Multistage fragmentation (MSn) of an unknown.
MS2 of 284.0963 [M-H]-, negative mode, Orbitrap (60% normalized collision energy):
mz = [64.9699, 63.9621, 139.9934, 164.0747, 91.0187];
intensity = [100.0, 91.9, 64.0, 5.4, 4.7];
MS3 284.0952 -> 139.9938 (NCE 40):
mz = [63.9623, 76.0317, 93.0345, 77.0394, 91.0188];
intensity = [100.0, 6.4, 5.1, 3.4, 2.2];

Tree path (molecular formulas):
C13H18NO4S- -(C7H14NO2)-> C6H4O2S-
{"formula": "C13H19NO4S", "class": "Benzene and substituted derivatives / Benzenesulfonamides", "name": "probenecid", "smiles": "CCCN(CCC)S(=O)(=O)c1ccc(C(=O)O)cc1"}
